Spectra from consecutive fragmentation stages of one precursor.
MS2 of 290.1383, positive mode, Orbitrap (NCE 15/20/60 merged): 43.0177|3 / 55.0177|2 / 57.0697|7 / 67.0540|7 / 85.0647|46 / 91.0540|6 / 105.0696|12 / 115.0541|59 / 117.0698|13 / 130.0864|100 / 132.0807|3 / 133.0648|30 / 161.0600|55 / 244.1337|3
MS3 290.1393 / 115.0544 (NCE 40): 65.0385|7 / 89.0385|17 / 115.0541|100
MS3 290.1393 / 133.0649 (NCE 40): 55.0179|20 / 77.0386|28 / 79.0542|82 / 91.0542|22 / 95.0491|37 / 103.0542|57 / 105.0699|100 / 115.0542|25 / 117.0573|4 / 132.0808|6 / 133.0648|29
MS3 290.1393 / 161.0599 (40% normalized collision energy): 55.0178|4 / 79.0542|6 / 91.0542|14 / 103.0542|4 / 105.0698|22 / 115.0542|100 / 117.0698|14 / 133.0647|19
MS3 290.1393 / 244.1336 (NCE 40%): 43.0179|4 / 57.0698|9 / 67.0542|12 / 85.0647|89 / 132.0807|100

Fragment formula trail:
C16H20NO4+, minus C7H13NO4 gives C9H7+
C16H20NO4+, minus C7H11NO3 gives C9H9O+
C16H20NO4+, minus C6H11NO2 gives C10H9O2+
C16H20NO4+, minus CH2O2 gives C15H18NO2+
1. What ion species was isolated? [M+H]+
2. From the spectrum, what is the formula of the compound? C16H19NO4
3. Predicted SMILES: O=C(NC1(C(=O)O)CCc2ccccc21)C1CCCCO1
